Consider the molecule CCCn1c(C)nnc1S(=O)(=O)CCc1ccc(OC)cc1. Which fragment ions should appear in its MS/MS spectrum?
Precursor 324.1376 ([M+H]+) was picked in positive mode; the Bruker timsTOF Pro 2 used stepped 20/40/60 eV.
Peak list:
77.040 : 9 C6H5+
79.055 : 9 C6H7+
103.055 : 14 C8H7+
105.071 : 27 C8H9+
135.081 : 100 C9H11O+
218.130 : 7
260.176 : 19
324.138 : 29 C15H22N3O3S+
